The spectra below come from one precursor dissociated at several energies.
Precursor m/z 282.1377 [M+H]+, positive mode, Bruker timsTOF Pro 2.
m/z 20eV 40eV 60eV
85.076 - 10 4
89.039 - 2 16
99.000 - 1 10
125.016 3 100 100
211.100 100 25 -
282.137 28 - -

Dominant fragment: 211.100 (C11H16ClN2+) at low energy, 125.016 (C7H6Cl+) at high energy.
What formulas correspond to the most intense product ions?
211.100 C11H16ClN2+; 125.016 C7H6Cl+; 89.039 C7H5+; 85.076 C4H9N2+
Which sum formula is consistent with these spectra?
C14H20ClN3O
Structure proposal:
CC(N)C(=O)N1CCN(Cc2cccc(Cl)c2)CC1
